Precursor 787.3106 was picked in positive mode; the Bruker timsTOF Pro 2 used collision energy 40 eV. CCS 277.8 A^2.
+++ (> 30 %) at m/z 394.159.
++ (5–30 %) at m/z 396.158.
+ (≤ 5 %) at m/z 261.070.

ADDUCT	[2M+H]+
NEUTRAL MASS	393.1511
PRECURSOR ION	C44H47N6O4S2+
FORMULA	C22H23N3O2S
RDBE	13
GROUPS	amide, benzene ring, thiophene, pyrimidine
SMILES	Cc1c(C(=O)N2c3ccccc3CC2C)sc2nc3n(c(=O)c12)CCCCC3
